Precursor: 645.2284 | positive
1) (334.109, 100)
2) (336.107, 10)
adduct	[2M+Na]+
formula	C15H21NO4S
fragments	334.109 C15H21NNaO4S+
instrument	Bruker timsTOF Pro 2
collision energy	20 eV
ccs	243.5
